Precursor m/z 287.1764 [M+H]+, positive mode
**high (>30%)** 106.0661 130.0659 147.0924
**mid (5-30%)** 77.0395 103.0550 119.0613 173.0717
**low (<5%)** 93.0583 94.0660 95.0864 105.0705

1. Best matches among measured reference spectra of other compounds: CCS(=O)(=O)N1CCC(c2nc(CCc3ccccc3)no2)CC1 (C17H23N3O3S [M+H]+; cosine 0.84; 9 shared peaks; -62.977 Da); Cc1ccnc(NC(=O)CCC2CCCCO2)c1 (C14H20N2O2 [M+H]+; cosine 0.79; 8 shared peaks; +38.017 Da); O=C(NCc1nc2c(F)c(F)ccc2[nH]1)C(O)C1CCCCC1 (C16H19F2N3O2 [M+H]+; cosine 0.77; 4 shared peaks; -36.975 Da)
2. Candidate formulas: C17H22N2O2 (+3.5 ppm), C11H24F2N2O4 (-4.5 ppm), C10H19FN8O (+8.9 ppm); 17 CHNOPSFCl formulas within 10 ppm
3. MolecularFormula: C17H22N2O2
4. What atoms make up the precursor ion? C17H23N2O2+
5. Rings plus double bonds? 8
6. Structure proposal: CC(C)C1OCCC1c1nc(CCc2ccccc2)no1
7. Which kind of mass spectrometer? Bruker timsTOF Pro 2
8. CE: 40 eV
